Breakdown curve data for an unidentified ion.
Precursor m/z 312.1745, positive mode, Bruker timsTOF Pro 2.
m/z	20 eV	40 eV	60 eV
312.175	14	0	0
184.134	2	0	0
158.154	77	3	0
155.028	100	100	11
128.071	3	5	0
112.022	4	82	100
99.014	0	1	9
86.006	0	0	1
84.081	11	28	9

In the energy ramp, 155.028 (C6H7N2OS+) starts as the base peak and 112.022 (C5H6NS+) ends as it.
1. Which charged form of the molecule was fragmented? [M+H]+
2. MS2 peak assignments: 158.154 C9H20NO+; 155.028 C6H7N2OS+; 112.022 C5H6NS+; 84.081 C5H10N+
3. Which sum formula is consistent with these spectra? C15H25N3O2S
4. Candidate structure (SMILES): CC(C)COC1CCN(C(=O)NCCc2nccs2)CC1
5. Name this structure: 4-(2-methylpropoxy)-N-[2-(1,3-thiazol-2-yl)ethyl]piperidine-1-carboxamide
